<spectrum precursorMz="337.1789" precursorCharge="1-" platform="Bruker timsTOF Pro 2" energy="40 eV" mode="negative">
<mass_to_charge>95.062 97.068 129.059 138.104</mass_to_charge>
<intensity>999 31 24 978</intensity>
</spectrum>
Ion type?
[M-H]-
Formulas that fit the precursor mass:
C15H31O6P (+1.0 ppm), C18H22N6O (+2.0 ppm), C16H32FO2PS (+5.1 ppm), C14H28ClFN4O2 (-6.8 ppm); 36 CHNOPSFCl formulas within 10 ppm
Based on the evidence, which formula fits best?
C18H22N6O
Q: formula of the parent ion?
C18H21N6O-
Write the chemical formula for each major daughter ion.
138.104 C7H12N3-; 95.062 C5H7N2-
Structure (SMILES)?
c1cccc(-n2ncc(NC(=O)NC(C)Cc3cc(C)[nH]n3)c2C)c1
Name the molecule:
1-(5-methyl-1-phenyl-1H-pyrazol-4-yl)-3-[1-(5-methyl-1H-pyrazol-3-yl)propan-2-yl]urea
